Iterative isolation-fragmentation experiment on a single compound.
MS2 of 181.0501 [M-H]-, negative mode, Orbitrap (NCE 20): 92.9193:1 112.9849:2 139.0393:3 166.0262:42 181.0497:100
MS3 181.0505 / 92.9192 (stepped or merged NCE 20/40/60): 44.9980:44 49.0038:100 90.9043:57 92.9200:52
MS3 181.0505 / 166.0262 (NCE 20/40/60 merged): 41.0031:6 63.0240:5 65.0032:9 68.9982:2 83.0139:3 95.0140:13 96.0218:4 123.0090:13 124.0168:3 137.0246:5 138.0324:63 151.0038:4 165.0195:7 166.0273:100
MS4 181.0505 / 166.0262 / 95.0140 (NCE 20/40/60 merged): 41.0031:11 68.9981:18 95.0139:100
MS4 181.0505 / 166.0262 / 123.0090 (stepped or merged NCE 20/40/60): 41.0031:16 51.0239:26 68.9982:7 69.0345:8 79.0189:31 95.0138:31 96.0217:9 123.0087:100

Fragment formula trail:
C9H9O4-, minus CH3 gives C8H6O4-, minus C3H3O2 gives C5H3O2-
C9H9O4-, minus CH3 gives C8H6O4-, minus C2H3O gives C6H3O3-
FORMULA: C9H10O4
NP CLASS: Polyketides > Phloroglucinols > Acyl phloroglucinols
SMILES: COc1cc(O)cc(O)c1C(C)=O
NAME: 1-(2,4-Dihydroxy-6-methoxyphenyl)ethan-1-one
